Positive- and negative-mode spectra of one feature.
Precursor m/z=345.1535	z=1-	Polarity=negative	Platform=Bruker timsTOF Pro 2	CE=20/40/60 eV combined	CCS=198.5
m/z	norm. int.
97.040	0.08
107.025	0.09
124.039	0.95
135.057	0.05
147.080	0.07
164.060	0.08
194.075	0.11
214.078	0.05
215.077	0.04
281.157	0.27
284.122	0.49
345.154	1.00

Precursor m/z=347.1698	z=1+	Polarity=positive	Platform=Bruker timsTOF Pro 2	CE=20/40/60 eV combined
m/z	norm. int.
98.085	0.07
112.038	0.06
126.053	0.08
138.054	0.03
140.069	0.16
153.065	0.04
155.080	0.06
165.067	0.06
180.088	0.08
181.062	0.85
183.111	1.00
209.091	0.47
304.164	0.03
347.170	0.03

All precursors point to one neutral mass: 346.1608 from 345.1535 as [M-H]-; 346.1625 from 347.1698 as [M+H]+.
{"formula": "C15H21F3N4O2", "fragments": "from the [M+H]+ precursor, 209.091 C8H12F3N2O+; 183.111 C7H14F3N2+; 180.088 C7H11F3N2+; 140.069 C5H9F3N+; 126.053 C4H7F3N+", "smiles": "O=C(Nc1c(C)noc1C1CC1)N1CCCN(CC(F)(F)F)CC1"}
